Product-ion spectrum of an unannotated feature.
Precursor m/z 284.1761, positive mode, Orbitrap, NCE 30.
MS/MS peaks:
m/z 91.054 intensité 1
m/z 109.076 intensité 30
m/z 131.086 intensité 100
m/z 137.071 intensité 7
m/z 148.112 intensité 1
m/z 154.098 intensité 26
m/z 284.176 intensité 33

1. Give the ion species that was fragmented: [M+H]+
2. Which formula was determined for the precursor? C17H22N3O+
3. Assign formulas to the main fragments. 154.098 C7H12N3O+, 137.071 C7H9N2O+, 131.086 C10H11+, 109.076 C6H9N2+
4. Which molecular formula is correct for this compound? C17H21N3O
5. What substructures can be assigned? amide, benzene ring, pyrazole
6. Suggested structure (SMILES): Cc1ccc2c(c1)CCC2NC(=O)Cc1c(C)n[nH]c1C
